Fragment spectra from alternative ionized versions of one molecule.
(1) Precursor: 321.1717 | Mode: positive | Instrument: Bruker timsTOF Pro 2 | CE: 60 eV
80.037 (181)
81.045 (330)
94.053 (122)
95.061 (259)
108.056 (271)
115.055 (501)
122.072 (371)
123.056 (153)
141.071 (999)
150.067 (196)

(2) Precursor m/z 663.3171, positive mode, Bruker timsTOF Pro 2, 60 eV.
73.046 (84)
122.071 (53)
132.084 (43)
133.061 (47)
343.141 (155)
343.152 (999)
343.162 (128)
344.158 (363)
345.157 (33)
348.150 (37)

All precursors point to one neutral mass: 320.1644 from 321.1717 as [M+H]+, 320.1639 from 663.3171 as [2M+Na]+.
Formula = C19H20N4O
Fragments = from the [2M+Na]+ precursor, 343.152 C19H20N4NaO+; 122.071 C6H8N3+
Smiles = CN(Cc1ccc2ccccc2c1)C(=O)CN(C)c1cnccn1
